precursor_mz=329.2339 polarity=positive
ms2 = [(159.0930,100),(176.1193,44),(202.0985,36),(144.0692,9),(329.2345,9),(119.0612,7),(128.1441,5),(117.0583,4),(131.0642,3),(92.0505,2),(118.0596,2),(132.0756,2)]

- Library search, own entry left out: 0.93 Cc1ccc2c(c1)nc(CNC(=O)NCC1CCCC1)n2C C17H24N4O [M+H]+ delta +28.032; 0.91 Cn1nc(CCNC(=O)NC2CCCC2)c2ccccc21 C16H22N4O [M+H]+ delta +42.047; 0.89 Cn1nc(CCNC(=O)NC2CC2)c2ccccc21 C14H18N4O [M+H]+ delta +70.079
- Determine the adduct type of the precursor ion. [M+H]+
- Mass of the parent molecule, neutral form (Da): 328.2263
- Possible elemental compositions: C19H28N4O (+1.0 ppm), C18H32O5 (+5.0 ppm), C12H25FN10 (+5.6 ppm), C16H32N4OS (-9.3 ppm); 15 CHNOPSFCl formulas within 10 ppm
- Neutral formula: C19H28N4O
- For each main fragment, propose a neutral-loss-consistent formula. 202.0985 C11H12N3O+; 176.1193 C10H14N3+; 159.0930 C10H11N2+; 144.0692 C9H8N2+; 128.1441 C8H18N+; 119.0612 C7H7N2+
- Any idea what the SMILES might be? C1(CC)CCC(NC(=O)NCCc2nn(C)c3ccccc23)CC1
- MS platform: Bruker timsTOF Pro 2
- Which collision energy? 20/40/60 eV combined
- Collision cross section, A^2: 188.4
